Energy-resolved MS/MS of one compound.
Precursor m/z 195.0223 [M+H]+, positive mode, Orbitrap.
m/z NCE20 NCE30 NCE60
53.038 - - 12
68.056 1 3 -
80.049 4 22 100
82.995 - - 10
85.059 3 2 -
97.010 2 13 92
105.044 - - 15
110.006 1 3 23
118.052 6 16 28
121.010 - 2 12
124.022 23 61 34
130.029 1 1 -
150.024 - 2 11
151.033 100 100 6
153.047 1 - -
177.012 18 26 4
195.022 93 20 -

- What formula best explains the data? C8H6N2O2S
- Candidate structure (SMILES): O=C(O)c1ccc(-c2ccn[nH]2)s1
